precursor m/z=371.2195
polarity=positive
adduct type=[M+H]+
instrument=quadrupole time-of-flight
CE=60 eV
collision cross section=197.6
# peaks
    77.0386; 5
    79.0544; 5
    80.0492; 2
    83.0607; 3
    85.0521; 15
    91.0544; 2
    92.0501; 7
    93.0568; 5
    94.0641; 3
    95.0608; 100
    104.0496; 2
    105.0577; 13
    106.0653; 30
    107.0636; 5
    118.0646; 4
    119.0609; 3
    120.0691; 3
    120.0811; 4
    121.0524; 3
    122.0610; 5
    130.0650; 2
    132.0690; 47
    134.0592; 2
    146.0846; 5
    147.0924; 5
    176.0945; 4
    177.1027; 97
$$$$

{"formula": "C19H26N6O2", "smiles": "Cn1ccnc1CN(C(=O)NCc1ccc(N2CCOCC2)nc1)C1CC1"}
